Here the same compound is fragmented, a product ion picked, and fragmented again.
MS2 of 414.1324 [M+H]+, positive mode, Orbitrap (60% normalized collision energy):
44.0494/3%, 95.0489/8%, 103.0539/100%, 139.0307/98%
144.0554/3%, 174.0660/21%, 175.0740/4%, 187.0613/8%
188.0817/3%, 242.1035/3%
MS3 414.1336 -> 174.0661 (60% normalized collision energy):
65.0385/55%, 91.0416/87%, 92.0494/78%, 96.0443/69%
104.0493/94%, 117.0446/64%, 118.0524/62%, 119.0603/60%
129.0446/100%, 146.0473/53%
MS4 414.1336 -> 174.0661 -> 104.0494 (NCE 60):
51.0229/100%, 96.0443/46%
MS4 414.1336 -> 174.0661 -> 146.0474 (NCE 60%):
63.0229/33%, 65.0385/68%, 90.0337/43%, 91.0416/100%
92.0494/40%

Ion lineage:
C20H21ClN5O3+ -(C11H13ClN2O2)-> C9H8N3O+ -(C2H2N2O)-> C7H6N+
C20H21ClN5O3+ -(C11H13ClN2O2)-> C9H8N3O+ -(CH2N)-> C8H6N2O+
Empirical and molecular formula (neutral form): C20H20ClN5O3. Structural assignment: CC(c1ccccc1Cl)N1CCN(c2cc3nc[nH]c(=O)c3cc2[N+](=O)[O-])CC1.
